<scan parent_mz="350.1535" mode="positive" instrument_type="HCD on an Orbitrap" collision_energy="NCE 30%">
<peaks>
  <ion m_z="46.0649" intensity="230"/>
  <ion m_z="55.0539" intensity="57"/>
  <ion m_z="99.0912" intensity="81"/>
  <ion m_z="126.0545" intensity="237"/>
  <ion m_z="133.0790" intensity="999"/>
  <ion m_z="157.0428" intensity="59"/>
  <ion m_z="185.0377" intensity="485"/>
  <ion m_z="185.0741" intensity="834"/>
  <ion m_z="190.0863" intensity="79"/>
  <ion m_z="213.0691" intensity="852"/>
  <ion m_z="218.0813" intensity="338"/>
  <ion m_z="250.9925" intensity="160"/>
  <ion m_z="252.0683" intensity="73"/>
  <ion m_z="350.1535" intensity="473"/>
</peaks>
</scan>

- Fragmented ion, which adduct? [M+H]+
- Neutral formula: C17H23N3O3S
- Can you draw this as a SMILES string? CCN=C1SC(C(=O)Nc2cccc(OCC)c2)CC(=O)N1CC
- State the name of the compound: N-(3-ethoxyphenyl)-3-ethyl-2-(ethylimino)-4-oxo-1,3-thiazinane-6-carboxamide
